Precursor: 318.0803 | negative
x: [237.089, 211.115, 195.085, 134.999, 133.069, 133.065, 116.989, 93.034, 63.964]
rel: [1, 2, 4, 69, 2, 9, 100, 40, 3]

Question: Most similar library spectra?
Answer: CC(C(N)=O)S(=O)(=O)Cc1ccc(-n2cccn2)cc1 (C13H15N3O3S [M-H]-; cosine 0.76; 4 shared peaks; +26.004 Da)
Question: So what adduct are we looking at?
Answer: [M-H]-
Question: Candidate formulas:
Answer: C16H17NO4S (-0.8 ppm), C10H16F3NO7 (-1.0 ppm), C9H22NO7PS (+6.6 ppm), C12H17NO9 (-8.6 ppm); 57 CHNOPSFCl formulas within 10 ppm
Question: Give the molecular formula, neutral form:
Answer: C16H17NO4S
Question: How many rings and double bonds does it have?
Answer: 9
Question: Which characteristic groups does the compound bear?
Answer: amide; sulfone; benzene ring
Question: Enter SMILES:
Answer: CC(C(N)=O)S(=O)(=O)Cc1ccccc1Oc1ccccc1
Question: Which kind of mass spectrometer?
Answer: Bruker timsTOF Pro 2
Question: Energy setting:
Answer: 40 eV
Question: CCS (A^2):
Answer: 170.2
